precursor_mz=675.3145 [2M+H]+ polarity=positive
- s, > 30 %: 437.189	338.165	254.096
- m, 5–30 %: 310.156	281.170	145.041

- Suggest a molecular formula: C18H19N5O2
- Write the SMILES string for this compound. CC(C)(C)c1ccc(O)c(NC(=O)c2cccc(-n3cnnn3)c2)c1
- Instrument: Bruker timsTOF Pro 2
- Collision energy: 20 eV
- Collision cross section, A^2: 243.7
